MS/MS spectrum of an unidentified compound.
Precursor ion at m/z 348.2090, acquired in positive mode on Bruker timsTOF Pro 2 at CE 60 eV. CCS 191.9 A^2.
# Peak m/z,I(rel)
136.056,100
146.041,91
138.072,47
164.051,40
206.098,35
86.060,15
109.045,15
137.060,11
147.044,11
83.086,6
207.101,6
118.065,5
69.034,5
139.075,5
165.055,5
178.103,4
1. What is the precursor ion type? [M+H]+
2. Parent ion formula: C19H27FN3O2+
3. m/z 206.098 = C12H13FNO+
4. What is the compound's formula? C19H26FN3O2
5. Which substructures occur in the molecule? amide; urea; benzene ring; aryl fluoride
6. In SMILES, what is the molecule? O=C(NCCCC(=O)N1CCc2cc(F)ccc21)NC1CCCCC1
7. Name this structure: 1-cyclohexyl-3-[4-(5-fluoro-2,3-dihydro-1H-indol-1-yl)-4-oxobutyl]urea
